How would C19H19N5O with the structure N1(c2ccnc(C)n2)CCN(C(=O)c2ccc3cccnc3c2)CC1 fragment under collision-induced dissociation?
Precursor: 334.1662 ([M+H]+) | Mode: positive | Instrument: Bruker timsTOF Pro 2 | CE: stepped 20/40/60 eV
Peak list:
**large (> 30 %)** 334.1678 [C19H20N5O+] / 156.0453 [C10H6NO+] / 128.0502 [C9H6N+]
**small (≤ 5 %)** 101.0393 / 225.1028 [C14H13N2O+] / 154.0657 / 181.0766 [C12H9N2+]
